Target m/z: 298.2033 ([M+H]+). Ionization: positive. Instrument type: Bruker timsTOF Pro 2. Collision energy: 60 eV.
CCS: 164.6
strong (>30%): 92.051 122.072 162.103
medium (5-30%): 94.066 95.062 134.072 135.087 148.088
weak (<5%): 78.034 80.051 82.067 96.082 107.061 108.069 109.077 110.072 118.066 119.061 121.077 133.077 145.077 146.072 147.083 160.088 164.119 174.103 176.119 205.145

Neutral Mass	297.1953
Precursor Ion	C17H24N5+
Fragments	162.103 C9H12N3+, 122.072 C6H8N3+, 92.051 C6H6N+
Formula	C17H23N5
Rdbe	9
Groups	tertiary amine, aniline nitrogen, pyridine, pyrrolidine, pyrimidine
Smiles	Cc1cc(N2CCC(CN(C)Cc3cccnc3)C2)ncn1
